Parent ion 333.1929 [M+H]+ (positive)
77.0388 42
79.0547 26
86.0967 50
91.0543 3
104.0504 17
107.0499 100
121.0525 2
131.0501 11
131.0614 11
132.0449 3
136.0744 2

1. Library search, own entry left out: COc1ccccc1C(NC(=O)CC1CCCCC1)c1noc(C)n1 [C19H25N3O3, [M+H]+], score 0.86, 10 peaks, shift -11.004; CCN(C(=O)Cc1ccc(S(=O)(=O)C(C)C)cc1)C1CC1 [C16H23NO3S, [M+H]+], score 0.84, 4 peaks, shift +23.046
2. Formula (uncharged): C17H24N4O3
3. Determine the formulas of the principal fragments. 107.0499 C7H7O+; 104.0504 C7H6N+; 86.0967 C5H12N+; 79.0547 C6H7+; 77.0388 C6H5+
4. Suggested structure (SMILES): COc1ccccc1C(NC(=O)CN(C)C(C)C)c1noc(C)n1
5. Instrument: Bruker timsTOF Pro 2
6. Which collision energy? 60 eV
7. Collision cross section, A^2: 183.8
